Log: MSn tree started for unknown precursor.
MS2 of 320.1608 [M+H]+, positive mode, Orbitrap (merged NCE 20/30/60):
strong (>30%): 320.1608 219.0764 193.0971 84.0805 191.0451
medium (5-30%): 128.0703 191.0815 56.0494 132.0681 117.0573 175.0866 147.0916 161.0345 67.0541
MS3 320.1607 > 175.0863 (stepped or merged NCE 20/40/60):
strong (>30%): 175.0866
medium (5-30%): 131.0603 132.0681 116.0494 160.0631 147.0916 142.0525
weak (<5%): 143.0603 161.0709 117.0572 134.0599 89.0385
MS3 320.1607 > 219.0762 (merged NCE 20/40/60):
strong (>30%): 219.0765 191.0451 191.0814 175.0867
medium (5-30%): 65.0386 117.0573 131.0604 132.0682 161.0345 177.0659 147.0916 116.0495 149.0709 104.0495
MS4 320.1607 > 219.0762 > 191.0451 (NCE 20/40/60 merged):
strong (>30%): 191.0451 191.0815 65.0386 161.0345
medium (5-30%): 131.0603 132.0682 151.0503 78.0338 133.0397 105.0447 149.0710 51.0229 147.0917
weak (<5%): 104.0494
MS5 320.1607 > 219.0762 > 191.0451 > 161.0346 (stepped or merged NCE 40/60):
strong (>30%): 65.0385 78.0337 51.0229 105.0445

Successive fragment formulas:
C16H22N3O4+ -(C6H11NO3)-> C10H11N2O+
C16H22N3O4+ -(C5H11NO)-> C11H11N2O3+ -(C2H4)-> C9H7N2O3+ -(CH2O)-> C8H5N2O2+
Provide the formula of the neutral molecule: C16H21N3O4. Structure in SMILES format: COC(=O)c1cnc2c(c1)CCCN2C(=O)N1CCCC(O)C1.
